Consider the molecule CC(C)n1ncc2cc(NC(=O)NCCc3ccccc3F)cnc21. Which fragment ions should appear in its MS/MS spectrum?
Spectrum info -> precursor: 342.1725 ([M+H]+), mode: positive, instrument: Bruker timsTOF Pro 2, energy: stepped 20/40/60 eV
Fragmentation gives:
[161.0467 100]
[342.1733 42]
[203.0938 32]
[105.0452 18]
[133.0402 9]
[135.0671 5]
[106.0421 4]
[123.0611 4]
[140.0878 3]
[134.0370 3]
[78.0341 3]
[300.1257 3]
